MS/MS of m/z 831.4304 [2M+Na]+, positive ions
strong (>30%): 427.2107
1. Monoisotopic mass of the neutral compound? 404.2212
2. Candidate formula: C24H28N4O2
3. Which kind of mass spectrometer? Bruker timsTOF Pro 2
4. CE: 20/40/60 eV combined
5. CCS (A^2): 289.8
